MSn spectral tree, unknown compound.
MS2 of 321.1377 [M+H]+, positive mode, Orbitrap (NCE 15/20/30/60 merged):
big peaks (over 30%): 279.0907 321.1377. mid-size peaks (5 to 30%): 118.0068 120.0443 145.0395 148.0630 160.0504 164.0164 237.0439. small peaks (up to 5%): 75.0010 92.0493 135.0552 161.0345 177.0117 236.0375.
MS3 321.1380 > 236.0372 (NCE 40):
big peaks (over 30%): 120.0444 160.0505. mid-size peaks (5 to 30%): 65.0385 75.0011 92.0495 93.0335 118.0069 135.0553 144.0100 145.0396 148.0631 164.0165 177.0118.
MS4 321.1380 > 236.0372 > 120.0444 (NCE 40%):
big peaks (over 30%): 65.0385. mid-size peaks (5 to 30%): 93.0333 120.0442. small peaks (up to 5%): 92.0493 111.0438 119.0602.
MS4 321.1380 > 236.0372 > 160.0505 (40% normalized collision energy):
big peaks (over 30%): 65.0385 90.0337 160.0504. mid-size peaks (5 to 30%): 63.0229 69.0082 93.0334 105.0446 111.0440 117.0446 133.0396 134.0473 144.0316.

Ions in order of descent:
C15H21N4O2S+ -(C6H13)-> C9H8N4O2S+
Q: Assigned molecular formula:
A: C15H20N4O2S
Q: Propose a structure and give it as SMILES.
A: CCCSc1n[nH]c(=O)nc1Nc1ccccc1OC(C)C
